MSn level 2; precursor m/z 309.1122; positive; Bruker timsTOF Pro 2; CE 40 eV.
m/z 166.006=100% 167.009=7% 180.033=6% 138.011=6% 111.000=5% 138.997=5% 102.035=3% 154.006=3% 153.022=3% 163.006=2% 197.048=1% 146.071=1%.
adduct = [M+H]+
formula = C14H17ClN4O2
rdbe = 8
groups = amide, aniline nitrogen, benzene ring, aryl chloride
smiles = CNC(=O)c1ccc(Cl)cc1NCc1noc(C(C)C)n1
name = 4-chloro-N-methyl-2-({[5-(propan-2-yl)-1,2,4-oxadiazol-3-yl]methyl}amino)benzamide
